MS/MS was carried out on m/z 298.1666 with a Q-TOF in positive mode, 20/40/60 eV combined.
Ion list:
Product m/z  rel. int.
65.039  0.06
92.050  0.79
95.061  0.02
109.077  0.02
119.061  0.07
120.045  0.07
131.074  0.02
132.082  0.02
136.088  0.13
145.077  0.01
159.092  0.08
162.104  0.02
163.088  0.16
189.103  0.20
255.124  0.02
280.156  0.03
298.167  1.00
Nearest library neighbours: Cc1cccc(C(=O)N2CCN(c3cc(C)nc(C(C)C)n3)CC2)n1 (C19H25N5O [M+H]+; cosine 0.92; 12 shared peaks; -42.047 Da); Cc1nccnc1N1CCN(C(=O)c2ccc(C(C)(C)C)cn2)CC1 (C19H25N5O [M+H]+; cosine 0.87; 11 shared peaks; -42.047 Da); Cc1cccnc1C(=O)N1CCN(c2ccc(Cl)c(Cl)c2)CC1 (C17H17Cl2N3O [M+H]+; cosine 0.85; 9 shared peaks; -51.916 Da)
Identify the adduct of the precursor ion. [M+H]+
Provide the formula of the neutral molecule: C16H19N5O
Major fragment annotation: 189.103 C11H13N2O+; 163.088 C9H11N2O+; 159.092 C10H11N2+; 136.088 C7H10N3+; 92.050 C6H6N+
What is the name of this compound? 2-methyl-4-[4-(6-methylpyridine-2-carbonyl)piperazin-1-yl]pyrimidine
Structure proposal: Cc1nccc(N2CCN(C(=O)c3cccc(C)n3)CC2)n1
